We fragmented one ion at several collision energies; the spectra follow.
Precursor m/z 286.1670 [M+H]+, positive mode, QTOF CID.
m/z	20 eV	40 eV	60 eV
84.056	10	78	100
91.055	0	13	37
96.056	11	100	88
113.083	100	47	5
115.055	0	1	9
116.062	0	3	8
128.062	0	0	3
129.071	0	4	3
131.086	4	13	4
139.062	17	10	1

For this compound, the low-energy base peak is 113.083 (C4H9N4+) and the high-energy base peak is 84.056 (C3H6N3+).
fragments: 139.062 C5H7N4O+; 131.086 C10H11+; 113.083 C4H9N4+; 96.056 C4H6N3+; 91.055 C7H7+; 84.056 C3H6N3+
formula: C15H19N5O
smiles: O=C(NCc1ncnn1C)NC1CC(c2ccccc2)C1
